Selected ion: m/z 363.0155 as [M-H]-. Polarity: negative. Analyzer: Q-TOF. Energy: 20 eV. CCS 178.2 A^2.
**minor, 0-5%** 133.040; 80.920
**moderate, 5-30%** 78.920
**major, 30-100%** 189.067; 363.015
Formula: C16H14BrFN2O2
Fragments: 189.067 C10H9N2O2-, 78.920 Br-
Diagnostic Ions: 78.920 = bromide
Smiles: CCC(=O)Nc1cccc(NC(=O)c2ccc(F)cc2Br)c1
